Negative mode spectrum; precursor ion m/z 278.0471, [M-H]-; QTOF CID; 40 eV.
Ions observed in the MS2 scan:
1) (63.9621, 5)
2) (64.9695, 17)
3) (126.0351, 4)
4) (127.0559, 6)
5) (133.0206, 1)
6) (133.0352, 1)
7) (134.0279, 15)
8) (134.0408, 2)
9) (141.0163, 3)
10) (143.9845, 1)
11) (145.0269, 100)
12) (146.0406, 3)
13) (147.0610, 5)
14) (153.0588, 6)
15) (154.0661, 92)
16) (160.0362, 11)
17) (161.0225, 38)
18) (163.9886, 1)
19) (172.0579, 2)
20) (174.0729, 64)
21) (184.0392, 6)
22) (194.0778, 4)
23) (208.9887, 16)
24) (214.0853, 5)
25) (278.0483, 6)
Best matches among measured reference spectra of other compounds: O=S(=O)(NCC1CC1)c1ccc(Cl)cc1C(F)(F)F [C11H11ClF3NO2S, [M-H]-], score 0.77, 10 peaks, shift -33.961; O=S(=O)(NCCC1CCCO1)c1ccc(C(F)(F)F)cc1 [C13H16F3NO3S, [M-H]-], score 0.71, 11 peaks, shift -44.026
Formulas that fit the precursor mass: C9H6F5N5 (+0.1 ppm), C11H12F3NO2S (+1.0 ppm), C13H13NO4S (-7.7 ppm), C11H9F4NO3 (+9.0 ppm); 38 CHNOPSFCl formulas within 10 ppm
Determine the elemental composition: C11H12F3NO2S
The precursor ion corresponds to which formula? C11H11F3NO2S-
Propose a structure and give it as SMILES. O=S(=O)(NCC1CC1)c1ccc(C(F)(F)F)cc1
